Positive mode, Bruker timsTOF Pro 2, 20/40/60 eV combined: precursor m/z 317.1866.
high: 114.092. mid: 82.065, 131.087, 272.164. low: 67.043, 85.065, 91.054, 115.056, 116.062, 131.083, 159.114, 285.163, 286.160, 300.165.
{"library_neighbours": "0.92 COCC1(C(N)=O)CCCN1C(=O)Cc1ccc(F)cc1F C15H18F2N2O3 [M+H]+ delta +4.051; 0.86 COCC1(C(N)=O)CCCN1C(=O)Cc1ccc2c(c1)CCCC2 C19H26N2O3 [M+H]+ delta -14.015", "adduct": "[M+H]+", "formula": "C18H24N2O3", "fragments": "272.164 C17H22NO2+; 131.087 C10H11+; 114.092 C6H12NO+", "smiles": "COCC1(C(N)=O)CCCN1C(=O)Cc1ccc2c(c1)CCC2"}
